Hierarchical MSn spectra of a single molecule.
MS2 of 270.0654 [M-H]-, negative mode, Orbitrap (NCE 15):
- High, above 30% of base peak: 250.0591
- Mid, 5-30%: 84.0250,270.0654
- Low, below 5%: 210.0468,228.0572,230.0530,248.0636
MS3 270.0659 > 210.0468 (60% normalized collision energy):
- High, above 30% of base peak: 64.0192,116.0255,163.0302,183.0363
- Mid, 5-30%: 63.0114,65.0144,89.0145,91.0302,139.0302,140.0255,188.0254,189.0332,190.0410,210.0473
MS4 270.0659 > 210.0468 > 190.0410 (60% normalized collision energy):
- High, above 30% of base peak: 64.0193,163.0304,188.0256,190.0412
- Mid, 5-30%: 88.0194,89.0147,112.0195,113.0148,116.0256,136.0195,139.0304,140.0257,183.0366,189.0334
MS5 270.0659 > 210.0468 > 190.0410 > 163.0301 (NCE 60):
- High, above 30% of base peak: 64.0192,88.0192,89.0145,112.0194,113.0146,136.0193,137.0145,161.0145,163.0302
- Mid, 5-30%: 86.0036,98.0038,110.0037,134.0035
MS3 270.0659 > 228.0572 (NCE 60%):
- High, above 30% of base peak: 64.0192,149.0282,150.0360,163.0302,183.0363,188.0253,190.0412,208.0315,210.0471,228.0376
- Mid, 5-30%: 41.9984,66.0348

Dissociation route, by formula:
C12H8F4N3- -(F3H3)-> C12H5FN3- -(FH)-> C12H4N3- -(CHN)-> C11H3N2-
C12H8F4N3- -(N3)-> C12H8F4-
Question: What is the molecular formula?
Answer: C12H9F4N3
Question: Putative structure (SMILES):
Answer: Fc1ccc2ncnc(NC3CC3C(F)(F)F)c2c1
